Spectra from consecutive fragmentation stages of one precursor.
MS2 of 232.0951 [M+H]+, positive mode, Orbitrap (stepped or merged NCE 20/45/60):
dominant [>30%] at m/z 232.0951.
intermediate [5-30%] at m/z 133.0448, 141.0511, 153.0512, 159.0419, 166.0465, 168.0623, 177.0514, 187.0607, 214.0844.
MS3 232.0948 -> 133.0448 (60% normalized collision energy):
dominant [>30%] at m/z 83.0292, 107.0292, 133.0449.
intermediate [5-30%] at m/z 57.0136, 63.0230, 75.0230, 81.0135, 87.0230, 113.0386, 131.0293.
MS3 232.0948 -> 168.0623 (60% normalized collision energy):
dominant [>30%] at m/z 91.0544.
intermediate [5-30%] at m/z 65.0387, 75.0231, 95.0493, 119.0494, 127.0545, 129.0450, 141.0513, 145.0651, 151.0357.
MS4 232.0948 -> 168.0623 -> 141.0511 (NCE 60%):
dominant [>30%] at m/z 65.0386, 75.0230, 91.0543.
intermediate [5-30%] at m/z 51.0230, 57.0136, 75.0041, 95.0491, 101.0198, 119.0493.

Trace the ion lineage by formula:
C11H13F3NO+ -(C2H7F2NO)-> C9H6F+
C11H13F3NO+ -(C2H5FO)-> C9H8F2N+ -(CHN)-> C8H7F2+
formula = C11H12F3NO
smiles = FC(F)(F)c1cccc(C2CNCCO2)c1
name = Flumexadol
